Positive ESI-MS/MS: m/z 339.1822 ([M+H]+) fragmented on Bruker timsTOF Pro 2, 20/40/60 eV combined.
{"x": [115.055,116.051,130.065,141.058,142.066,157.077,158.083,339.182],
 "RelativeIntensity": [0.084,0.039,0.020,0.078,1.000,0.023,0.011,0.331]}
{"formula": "C19H22N4O2", "smiles": "CCn1cc(OC2COCC2NCc2cccc3cccnc23)cn1"}
